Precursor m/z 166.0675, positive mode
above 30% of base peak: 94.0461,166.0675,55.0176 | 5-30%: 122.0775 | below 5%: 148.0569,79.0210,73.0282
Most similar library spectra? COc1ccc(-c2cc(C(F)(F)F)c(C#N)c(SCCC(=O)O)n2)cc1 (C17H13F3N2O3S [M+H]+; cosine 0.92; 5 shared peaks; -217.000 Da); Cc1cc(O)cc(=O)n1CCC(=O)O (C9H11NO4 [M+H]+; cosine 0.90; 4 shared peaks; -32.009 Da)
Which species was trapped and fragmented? [M+H]+
Predicted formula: C6H9F2NO2
Ion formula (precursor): C6H10F2NO2+
Product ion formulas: 148.0569 C6H8F2NO+, 122.0775 C5H10F2N+, 94.0461 C3H6F2N+, 55.0176 C3H3O+
Rings/DBs: 2
Write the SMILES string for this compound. O=C(O)C1CN(CC(F)F)C1
Instrument: Orbitrap ID-X
Which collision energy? 20% (normalized)
